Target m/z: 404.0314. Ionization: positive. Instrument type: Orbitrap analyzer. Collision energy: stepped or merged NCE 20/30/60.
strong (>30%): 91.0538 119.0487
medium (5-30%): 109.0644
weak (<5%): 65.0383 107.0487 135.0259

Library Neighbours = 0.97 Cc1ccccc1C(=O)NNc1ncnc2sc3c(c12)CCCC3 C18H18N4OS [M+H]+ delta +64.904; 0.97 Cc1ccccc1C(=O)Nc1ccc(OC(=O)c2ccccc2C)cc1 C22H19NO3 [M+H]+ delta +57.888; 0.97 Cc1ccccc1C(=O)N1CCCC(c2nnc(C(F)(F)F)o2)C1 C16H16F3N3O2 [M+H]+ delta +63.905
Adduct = [M+H]+
Neutral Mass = 403.0242
Formula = C19H18BrNO2S
Name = 4-bromo-2-(1-pyrrolidinylcarbonothioyl)phenyl 2-methylbenzoate
Smiles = O=C(Oc1ccc(Br)cc1C(=S)N1CCCC1)c1ccccc1C
